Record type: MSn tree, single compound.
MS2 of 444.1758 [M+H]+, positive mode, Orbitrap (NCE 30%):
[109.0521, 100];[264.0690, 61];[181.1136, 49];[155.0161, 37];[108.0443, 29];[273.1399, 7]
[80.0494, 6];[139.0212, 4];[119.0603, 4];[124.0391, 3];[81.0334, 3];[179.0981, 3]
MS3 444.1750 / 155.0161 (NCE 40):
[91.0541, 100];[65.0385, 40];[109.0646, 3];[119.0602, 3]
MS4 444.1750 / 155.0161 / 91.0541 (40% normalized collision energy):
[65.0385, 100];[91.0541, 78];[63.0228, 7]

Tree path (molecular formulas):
C23H27FN3O3S+, minus C16H20FN3O gives C7H7O2S+, minus O2S gives C7H7+
formula	C23H26FN3O3S
smiles	Cc1ccc(S(=O)(=O)NCC(c2ccco2)N2CCN(c3ccccc3F)CC2)cc1
